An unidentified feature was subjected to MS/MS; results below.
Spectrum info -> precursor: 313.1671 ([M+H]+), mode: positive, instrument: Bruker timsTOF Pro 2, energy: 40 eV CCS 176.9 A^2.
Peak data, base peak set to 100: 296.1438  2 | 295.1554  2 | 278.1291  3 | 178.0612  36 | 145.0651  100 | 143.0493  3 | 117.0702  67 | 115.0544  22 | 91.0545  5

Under [M+H]+, neutral M equals 313.1671 - 1.0073 = 312.1598 Da.
At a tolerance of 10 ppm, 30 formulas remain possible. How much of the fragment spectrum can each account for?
C14H21FN4O3 +0.2 ppm, 96%
C17H20N4O2 +3.8 ppm, 98%
C14H24N4O2S -7.0 ppm, 97%
Tied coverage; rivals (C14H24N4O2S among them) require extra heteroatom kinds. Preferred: C17H20N4O2, +3.8 ppm, RDBE 10.
So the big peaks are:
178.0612 C8H8N3O2+, loss of C9H13N
145.0651 C10H9O+, loss of C7H12N4O
117.0702 C9H9+, loss of C8H12N4O2
115.0544 C9H7+, loss of C8H14N4O2
91.0545 C7H7+, loss of C10H14N4O2; benzyl/tropylium
Explained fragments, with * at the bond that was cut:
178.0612 *C(=O)Nc1c(C(C)C)n[nH]c1C(*)=O
145.0651 *C(=O)c1cccc2c1CCC2
117.0702 *c1cccc2c1CCC2
115.0544 *c1cccc2c1CCC2
Identified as 4-(2,3-dihydro-1H-indene-4-amido)-3-(propan-2-yl)-1H-pyrazole-5-carboxamide (C17H20N4O2); SMILES: CC(C)c1n[nH]c(C(N)=O)c1NC(=O)c1cccc2c1CCC2
